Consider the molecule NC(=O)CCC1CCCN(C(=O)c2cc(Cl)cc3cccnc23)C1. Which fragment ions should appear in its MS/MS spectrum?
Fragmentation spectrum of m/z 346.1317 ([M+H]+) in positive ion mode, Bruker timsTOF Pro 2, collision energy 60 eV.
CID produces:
[126.0344,7] "C9H4N+"
[127.0424,21] "C9H5N+"
[135.0002,3]
[154.0411,3]
[162.0111,100] "C9H5ClN+"
[190.0065,45] "C10H5ClNO+"
